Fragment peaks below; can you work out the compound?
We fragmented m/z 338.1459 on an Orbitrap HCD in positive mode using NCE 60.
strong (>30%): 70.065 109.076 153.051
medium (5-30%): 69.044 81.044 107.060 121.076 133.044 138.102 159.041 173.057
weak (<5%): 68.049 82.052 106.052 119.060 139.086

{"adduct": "[M+H]+", "fragments": "153.051 C9H7F2+, 133.044 C9H6F+, 109.076 C6H9N2+, 70.065 C4H8N+, 69.044 C3H5N2+", "formula": "C17H18F3N3O", "groups": "amide, benzene ring, imidazole, trifluoromethyl", "smiles": "c1cc(C(F)(F)F)ccc1CCC(=O)N1CC(Cn2ccnc2)C1", "name": "1-{3-[(1H-imidazol-1-yl)methyl]azetidin-1-yl}-3-[4-(trifluoromethyl)phenyl]propan-1-one"}
